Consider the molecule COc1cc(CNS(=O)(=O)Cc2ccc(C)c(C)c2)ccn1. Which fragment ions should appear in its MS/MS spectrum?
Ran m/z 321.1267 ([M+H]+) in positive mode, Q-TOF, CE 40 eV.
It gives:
│ m/e │ Height │ label │
│ 137.0715 │ 100 │ C7H9N2O+ │
│ 119.0862 │ 33 │ C9H11+ │
│ 109.0530 │ 26 │ C6H7NO+ │
│ 139.0872 │ 23 │ C7H11N2O+ │
│ 110.0606 │ 18 │ C6H8NO+ │
│ 123.0569 │ 14 │ C6H7N2O+ │
│ 185.0387 │ 11 │  │
│ 105.0456 │ 11 │ C6H5N2+ │
│ 107.0612 │ 3 │ C6H7N2+ │
│ 91.0548 │ 3 │ C7H7+ │
│ 80.0503 │ 2 │ C5H6N+ │
│ 122.0482 │ 2 │ C6H6N2O+ │
